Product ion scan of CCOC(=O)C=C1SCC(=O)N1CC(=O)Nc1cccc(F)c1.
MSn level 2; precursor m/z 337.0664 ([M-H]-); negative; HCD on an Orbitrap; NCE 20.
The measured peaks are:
# 30-100%
337.0674, 226.0183, 263.0842, 153.9969
# 5-30%
129.9969, 217.0421, 186.0231, 206.0625, 291.0254, 184.0076, 235.0528, 110.0411, 200.0392
# 0-5%
72.9754
